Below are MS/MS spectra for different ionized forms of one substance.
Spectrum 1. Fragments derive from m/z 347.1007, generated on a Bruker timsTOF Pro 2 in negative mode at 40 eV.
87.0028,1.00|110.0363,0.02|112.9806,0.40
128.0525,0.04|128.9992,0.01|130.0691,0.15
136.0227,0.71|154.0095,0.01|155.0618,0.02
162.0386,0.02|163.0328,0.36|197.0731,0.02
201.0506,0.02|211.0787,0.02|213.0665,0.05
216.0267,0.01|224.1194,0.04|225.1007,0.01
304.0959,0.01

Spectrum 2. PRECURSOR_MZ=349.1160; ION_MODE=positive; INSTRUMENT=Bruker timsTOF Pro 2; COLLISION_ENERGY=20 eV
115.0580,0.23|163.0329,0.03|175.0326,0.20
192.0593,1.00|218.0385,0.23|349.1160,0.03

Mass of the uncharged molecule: 348.1080 from 347.1007 as [M-H]-; 348.1087 from 349.1160 as [M+H]+.
formula: C16H20N4OS2
fragments: from the [M+H]+ precursor, 218.0385 C10H8N3OS+; 192.0593 C9H10N3S+; 175.0326 C9H7N2S+; 115.0580 C6H11S+
smiles: CC1(CNC(=O)NCc2nnc(-c3ccccc3)s2)CCCS1
